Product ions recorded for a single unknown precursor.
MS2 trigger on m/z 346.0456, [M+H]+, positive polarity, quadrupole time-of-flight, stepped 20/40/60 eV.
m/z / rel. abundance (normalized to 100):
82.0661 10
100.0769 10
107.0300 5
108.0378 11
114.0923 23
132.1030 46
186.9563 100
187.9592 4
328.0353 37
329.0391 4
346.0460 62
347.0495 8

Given [M+H]+, one obtains M = 346.0456 - 1.0073 = 345.0383 Da.
Allowing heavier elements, C14H17BrFNO3 fits at +2.1 ppm (RDBE 6).
Here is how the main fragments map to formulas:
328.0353 C14H16BrFNO2+, loss of water (H2O)
186.9563 C7H5BrF+, loss of C7H13NO3
132.1030 C6H14NO2+, loss of C8H4BrFO
114.0923 C6H12NO+, loss of C8H6BrFO2
108.0378 C7H5F+, loss of C7H13BrNO3
Fragment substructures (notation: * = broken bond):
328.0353 *CC1CC(OC)CN1C(=O)Cc1ccc(F)cc1Br
186.9563 *Cc1ccc(F)cc1Br
132.1030 *N1CC(OC)CC1CO
114.0923 *CC1CC(OC)CN1*
Spectrum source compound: c1cc(F)cc(Br)c1CC(=O)N1CC(OC)CC1CO, C14H17BrFNO3.
